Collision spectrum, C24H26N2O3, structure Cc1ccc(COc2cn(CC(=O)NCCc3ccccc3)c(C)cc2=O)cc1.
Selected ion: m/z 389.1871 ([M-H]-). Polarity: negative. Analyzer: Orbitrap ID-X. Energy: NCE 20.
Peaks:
137.047 (68), 138.055 (3), 227.094 (20), 228.103 (4), 242.117 (87), 282.100 (19), 283.108 (7), 284.116 (8), 285.123 (17), 389.186 (100)
